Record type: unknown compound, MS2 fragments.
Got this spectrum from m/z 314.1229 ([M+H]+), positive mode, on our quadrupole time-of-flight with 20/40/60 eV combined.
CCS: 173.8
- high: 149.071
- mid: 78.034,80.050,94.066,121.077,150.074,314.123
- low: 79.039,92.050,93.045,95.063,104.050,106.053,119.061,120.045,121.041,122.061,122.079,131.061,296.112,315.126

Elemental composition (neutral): C13H14F3N5O. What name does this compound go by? 2-(dimethylamino)-N-[1-(2,2,2-trifluoroethyl)-1H-pyrazol-4-yl]pyridine-3-carboxamide. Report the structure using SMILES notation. CN(C)c1ncccc1C(=O)Nc1cnn(CC(F)(F)F)c1.
